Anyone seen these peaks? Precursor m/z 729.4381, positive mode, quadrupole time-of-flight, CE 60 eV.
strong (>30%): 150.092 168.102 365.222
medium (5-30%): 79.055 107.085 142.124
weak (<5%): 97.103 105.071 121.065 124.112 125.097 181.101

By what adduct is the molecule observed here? [2M+H]+. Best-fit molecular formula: C23H28N2O2. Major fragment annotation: 365.222 C23H29N2O2+, 168.102 C9H14NO2+, 150.092 C9H12NO+. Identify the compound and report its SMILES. O=C(NCCc1cccc(-c2ccccc2)c1)N1CC2CCC1C(CO)C2.
